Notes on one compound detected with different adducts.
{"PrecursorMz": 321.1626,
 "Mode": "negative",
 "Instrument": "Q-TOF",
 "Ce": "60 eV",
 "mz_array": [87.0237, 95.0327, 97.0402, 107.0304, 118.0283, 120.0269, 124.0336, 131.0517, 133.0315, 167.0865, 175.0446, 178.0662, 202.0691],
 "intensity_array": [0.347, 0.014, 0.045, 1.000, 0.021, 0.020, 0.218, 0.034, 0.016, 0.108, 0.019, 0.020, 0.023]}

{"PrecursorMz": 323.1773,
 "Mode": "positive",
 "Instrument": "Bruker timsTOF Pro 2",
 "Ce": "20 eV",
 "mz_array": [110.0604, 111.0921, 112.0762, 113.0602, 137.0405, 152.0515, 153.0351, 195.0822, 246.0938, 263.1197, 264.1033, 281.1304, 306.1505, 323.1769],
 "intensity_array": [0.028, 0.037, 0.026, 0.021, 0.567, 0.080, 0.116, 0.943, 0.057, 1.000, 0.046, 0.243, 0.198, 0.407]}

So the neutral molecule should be 322.1699 from 321.1626 as [M-H]-, 322.1700 from 323.1773 as [M+H]+.
- Top-ranked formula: C17H23FN2O3
- Interpreted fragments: from the [M-H]- precursor, 124.0336 C7H5FO-, 107.0304 C7H4F-, 97.0402 C4H5N2O-, 87.0237 C7H3-
- Best-matching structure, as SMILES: CC(C)OCc1cc(C(=O)NC2CCC(=O)NC2C)ccc1F
